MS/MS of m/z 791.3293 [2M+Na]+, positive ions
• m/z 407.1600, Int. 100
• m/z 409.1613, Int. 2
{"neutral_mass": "384.1699", "formula": "C22H20N6O", "instrument": "Bruker timsTOF Pro 2", "collision_energy": "60 eV", "ccs": "288.7"}
